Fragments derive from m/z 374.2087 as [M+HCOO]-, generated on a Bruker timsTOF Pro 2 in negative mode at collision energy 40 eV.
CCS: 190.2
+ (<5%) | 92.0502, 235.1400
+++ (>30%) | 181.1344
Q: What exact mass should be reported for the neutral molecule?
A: 329.2103
Q: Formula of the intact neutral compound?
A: C19H27N3O2
Q: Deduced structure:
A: C(CCc1ccccn1)C(=O)NC1(C(=O)NCC=C)CCCCC1
